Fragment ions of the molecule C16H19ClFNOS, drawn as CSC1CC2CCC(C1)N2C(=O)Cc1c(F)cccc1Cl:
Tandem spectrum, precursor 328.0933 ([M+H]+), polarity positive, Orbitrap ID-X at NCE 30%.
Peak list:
TALL (> 30 %): [110.0961 [C7H12N+]]
MEDIUM (5–30 %): [143.0056 [C7H5ClF+] / 158.0995 [C8H16NS+] / 280.0896 [C15H16ClFNO+] / 328.0927 [C16H20ClFNOS+]]
